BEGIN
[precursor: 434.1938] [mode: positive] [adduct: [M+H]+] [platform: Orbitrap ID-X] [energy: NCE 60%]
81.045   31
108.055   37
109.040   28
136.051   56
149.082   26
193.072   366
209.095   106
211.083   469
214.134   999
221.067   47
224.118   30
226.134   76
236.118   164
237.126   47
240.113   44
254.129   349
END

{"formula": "C22H23N7O3", "smiles": "Cn1c(=O)c2c(ncn2CC(=O)Nc2ccccc2-c2cn3c(n2)CCCC3)n(C)c1=O"}
